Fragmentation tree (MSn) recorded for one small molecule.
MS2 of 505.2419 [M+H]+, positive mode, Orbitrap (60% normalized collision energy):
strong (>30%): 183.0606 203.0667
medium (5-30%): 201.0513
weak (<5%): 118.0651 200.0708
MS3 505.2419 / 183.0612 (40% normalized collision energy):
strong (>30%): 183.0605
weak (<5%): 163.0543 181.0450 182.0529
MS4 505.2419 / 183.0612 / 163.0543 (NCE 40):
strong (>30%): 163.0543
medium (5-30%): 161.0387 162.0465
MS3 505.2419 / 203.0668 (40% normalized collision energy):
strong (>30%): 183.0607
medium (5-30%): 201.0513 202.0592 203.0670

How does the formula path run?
C29H31F2N4O2+, minus C16H22N4O2 gives C13H9F2+
1. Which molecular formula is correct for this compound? C29H30F2N4O2
2. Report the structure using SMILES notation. NC(CC(=O)N1CCN(C(c2ccc(F)cc2)c2ccc(F)cc2)CC1)C(=O)N1Cc2ccccc2C1
3. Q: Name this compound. 1G244
